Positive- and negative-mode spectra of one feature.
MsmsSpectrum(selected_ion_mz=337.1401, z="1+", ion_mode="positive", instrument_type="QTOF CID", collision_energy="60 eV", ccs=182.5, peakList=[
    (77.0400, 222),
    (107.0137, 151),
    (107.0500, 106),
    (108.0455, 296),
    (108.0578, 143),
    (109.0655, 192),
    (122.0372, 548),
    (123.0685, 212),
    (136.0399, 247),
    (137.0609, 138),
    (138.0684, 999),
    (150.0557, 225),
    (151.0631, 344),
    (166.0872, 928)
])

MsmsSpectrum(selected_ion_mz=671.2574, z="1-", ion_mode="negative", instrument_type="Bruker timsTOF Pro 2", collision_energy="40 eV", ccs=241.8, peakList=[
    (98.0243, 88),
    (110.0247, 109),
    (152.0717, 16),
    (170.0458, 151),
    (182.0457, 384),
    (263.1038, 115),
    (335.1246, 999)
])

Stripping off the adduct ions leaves 336.1328 from 337.1401 as [M+H]+; 336.1323 from 671.2574 as [2M-H]-.
FORMULA	C16H20N2O6
FRAGMENTS	from the [M+H]+ precursor, 166.0872 C9H12NO2+, 151.0631 C8H9NO2+, 138.0684 C8H10O2+, 122.0372 C7H6O2+, 108.0455 C6H6NO+
SMILES	O(C)c1cc(OC)cc(N2CC(C(=O)NCCC(=O)O)CC2=O)c1
